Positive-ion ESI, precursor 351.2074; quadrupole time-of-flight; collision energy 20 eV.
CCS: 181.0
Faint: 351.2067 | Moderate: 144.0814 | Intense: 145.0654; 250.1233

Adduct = [M+H]+
Formula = C22H26N2O2
Smiles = OC1CCN(Cc2ccccc2NCC2=Cc3ccccc3OC2)CC1
